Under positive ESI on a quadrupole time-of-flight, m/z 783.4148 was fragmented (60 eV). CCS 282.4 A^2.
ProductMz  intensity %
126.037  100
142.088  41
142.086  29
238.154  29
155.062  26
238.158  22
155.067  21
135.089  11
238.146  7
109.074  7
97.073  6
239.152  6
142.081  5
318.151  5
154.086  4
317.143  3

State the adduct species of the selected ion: [2M+H]+. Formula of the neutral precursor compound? C19H29N5O2S. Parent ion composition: C38H59N10O4S2+. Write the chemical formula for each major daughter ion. 155.062 C7H11N2S+; 154.086 C8H12NO2+; 142.086 C7H12NO2+; 126.037 C6H8NS+. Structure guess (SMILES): COCCN1C(=O)CC(CNCc2sc(C)nc2C)C1c1cnn(C)c1C.
